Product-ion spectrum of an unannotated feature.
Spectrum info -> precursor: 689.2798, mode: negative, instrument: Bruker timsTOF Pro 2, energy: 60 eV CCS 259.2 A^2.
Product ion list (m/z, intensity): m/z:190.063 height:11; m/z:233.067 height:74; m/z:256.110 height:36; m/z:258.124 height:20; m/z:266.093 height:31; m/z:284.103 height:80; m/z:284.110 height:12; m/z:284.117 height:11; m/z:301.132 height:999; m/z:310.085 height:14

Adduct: [2M-H]-
Neutral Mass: 345.1437
Formula: C16H19N5O4
Smiles: c1cc(C(=O)NC(C(N)=O)C(N)=O)cc2[nH]c(=O)n(C3CCCC3)c12
